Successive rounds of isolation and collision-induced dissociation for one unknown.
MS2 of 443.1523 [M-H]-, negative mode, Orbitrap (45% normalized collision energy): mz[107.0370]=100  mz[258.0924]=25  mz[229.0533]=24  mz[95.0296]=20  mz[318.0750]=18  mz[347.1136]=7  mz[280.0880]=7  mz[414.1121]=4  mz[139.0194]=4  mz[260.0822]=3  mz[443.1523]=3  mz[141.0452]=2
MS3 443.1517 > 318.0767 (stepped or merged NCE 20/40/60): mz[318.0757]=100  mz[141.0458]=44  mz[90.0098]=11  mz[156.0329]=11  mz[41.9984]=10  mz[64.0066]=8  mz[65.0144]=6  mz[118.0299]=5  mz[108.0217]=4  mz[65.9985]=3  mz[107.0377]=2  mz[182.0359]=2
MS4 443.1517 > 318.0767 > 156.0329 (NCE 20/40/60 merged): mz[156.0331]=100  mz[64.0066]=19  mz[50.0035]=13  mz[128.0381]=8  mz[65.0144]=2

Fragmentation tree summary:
C25H20FN4O3- -(C8H10F)-> C17H10N4O3-
- Which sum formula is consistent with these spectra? C25H21FN4O3
- Putative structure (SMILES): O(CC)c1ccc(NC(=O)c2cnn(-c3ccccc3)c2NC(=O)c2ccccc2F)cc1
